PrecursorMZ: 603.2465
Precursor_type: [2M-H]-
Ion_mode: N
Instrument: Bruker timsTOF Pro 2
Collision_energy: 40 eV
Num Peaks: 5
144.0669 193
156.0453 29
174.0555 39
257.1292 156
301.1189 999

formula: C16H18N2O4
groups: carboxylic acid, amide, benzene ring, indole, morpholine
smiles: O=C(O)CC1CN(C(=O)Cc2c[nH]c3ccccc23)CCO1
name: 2-{4-[2-(1H-indol-3-yl)acetyl]morpholin-2-yl}acetic acid
